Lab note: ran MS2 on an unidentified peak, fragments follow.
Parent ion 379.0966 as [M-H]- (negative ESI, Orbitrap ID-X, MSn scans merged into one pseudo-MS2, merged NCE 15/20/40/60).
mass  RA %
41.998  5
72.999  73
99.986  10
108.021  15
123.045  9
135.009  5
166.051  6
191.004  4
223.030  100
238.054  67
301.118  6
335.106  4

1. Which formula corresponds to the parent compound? C17H20N2O6S
2. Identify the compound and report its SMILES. COc1cccc(OC)c1C(=O)NC1C(=O)N2C1SC(C)(C)C2C(=O)O
3. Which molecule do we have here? methicillin
4. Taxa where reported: Tanacetum argenteum
